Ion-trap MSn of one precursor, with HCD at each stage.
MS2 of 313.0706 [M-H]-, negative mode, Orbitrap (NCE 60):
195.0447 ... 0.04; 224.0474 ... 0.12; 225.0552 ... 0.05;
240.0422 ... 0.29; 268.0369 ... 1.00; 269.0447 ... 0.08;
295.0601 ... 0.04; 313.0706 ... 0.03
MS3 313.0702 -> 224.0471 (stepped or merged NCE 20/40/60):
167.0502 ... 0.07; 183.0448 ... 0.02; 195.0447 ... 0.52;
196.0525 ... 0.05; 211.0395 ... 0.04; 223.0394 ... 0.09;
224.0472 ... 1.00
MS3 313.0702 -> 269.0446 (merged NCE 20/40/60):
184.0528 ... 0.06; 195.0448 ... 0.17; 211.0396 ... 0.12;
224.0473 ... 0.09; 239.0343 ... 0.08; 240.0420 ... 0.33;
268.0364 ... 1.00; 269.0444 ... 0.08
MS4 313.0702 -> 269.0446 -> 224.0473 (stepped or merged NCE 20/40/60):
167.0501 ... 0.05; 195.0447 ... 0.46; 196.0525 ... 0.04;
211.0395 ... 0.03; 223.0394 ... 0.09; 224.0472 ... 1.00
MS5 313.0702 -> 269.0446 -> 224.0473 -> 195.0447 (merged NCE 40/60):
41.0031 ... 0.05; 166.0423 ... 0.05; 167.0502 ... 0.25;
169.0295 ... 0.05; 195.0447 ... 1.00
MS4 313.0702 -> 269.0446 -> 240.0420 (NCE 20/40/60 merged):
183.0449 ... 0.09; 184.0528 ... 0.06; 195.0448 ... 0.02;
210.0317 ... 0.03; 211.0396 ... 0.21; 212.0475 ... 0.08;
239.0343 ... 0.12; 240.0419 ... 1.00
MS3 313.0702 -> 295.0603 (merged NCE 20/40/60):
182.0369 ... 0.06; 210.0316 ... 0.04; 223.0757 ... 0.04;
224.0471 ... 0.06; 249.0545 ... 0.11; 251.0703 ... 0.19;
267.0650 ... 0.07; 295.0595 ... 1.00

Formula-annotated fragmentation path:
C17H13O6- -(C3H5O3)-> C14H8O3-
C17H13O6- -(C2H4O)-> C15H9O5- -(CHO2)-> C14H8O3- -(CHO)-> C13H7O2-
C17H13O6- -(C2H4O)-> C15H9O5- -(CHO)-> C14H8O4-
C17H13O6- -(H2O)-> C17H11O5-
{"formula": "C17H14O6", "class": "Anthracenes / Anthraquinones", "np_class": "Polyketides > Polycyclic aromatic polyketides", "smiles": "CC(O)Cc1cc(O)c2c(c1)C(=O)c1cc(O)cc(O)c1C2=O", "name": "1,3,8-trihydroxy-6-[(2S)-2-hydroxypropyl]anthracene-9,10-dione", "reported_from": "Penicillium restrictum, Penicillium oxalicum and 2 more"}
